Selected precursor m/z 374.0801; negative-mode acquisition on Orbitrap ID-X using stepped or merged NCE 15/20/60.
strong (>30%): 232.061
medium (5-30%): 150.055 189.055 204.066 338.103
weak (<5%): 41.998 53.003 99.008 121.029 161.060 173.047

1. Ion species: [M+Cl]-
2. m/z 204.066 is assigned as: C11H10NO3-
3. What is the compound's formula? C19H17NO5
4. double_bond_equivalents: 12
5. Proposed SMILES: COC(=O)c1ccc(NC(=O)C2CC(=O)OC2c2ccccc2)cc1
